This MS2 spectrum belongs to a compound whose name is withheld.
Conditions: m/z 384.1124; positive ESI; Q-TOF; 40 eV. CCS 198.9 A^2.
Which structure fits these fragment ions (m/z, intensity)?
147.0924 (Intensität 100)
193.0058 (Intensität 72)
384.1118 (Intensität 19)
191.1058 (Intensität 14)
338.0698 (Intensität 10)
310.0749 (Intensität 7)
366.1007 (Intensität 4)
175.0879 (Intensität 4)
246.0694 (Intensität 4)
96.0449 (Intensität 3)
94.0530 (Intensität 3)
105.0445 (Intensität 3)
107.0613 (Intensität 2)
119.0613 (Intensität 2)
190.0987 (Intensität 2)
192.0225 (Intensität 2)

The [M+H]+ assignment implies a neutral mass of 384.1124 - 1.0073 = 383.1051 Da.
Taking C20H18ClN3O3 from the 141 candidates at 10 ppm (+3.8 ppm error, RDBE 13).
Formulas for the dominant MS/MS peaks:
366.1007 C20H17ClN3O2+, loss of water (H2O)
338.0698 C18H13ClN3O2+, loss of C2H6O
310.0749 C17H13ClN3O+, loss of C3H6O2
193.0058 C10H6ClO2+, loss of C10H13N3O
147.0924 C9H11N2+, loss of C11H8ClNO3
Spectrum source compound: Cc1c(C(=O)NC2CCCN(c3cccnc3)C2=O)oc2c(Cl)cccc12, C20H18ClN3O3.
